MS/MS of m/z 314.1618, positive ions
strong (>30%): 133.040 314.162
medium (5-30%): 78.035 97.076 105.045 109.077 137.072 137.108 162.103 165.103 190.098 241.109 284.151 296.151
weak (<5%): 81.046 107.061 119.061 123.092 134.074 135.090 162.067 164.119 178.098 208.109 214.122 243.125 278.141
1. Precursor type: [M+H]+
2. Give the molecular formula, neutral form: C16H19N5O2
3. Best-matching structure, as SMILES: CCn1ccnc1C1OCCC1NC(=O)c1cc(C#N)cn1C
4. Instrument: Bruker timsTOF Pro 2
5. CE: stepped 20/40/60 eV
6. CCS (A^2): 180.5
